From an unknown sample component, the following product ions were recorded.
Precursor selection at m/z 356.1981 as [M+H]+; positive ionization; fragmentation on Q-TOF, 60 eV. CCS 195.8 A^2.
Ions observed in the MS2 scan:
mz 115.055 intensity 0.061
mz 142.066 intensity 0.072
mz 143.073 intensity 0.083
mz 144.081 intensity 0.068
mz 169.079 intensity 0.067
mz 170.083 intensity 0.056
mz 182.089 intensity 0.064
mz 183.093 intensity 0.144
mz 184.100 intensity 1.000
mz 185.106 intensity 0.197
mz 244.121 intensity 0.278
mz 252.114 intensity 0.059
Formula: C20H25N3O3
Smiles: CCN(C(=O)c1ccc(-n2nc(C)c(CCC(=O)O)c2C)cc1)C1CC1
